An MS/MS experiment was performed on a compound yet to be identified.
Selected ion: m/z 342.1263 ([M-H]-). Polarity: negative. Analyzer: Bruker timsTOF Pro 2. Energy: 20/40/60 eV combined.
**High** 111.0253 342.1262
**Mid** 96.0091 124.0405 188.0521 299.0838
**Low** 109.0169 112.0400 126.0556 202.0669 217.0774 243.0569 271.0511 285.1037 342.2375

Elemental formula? C18H18FN3O3
SMILES: C1C(=O)N(C)CC1C(=O)NCc1ccnc(Oc2ccc(F)cc2)c1
Compound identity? N-{[2-(4-fluorophenoxy)pyridin-4-yl]methyl}-1-methyl-5-oxopyrrolidine-3-carboxamide
